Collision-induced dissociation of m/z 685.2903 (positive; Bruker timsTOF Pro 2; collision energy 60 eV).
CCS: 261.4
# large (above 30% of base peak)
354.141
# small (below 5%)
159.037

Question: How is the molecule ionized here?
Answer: [2M+Na]+
Question: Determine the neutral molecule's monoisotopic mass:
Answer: 331.1508
Question: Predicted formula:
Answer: C15H20F3N3O2
Question: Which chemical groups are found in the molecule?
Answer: amide, pyrazole, trifluoromethyl
Question: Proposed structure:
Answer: N1(C(=O)c2nn(CC)c3c2CC(C)OC3C)CC(C(F)(F)F)C1
